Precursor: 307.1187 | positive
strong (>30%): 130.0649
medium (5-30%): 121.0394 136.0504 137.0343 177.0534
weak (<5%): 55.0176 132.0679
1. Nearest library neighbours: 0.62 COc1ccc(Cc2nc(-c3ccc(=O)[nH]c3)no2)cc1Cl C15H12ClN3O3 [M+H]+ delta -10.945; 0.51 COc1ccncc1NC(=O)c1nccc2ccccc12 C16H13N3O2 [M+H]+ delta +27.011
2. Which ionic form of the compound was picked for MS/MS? [M+H]+
3. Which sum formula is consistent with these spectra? C17H14N4O2
4. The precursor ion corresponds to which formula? C17H15N4O2+
5. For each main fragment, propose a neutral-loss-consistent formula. 177.0534 C8H7N3O2+; 136.0504 C6H6N3O+; 130.0649 C9H8N+
6. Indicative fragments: 130.0649 = indolylmethyl (quinolinium)
7. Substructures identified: benzene ring, pyridine, indole
8. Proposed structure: O=c1ccc(-c2noc(CCc3c[nH]c4ccccc34)n2)c[nH]1
9. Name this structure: 5-{5-[2-(1H-INDOL-3-YL)ETHYL]-1,2,4-OXADIAZOL-3-YL}-1,2-DIHYDROPYRIDIN-2-ONE
10. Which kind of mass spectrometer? Orbitrap ID-X
11. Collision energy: 60% (normalized)
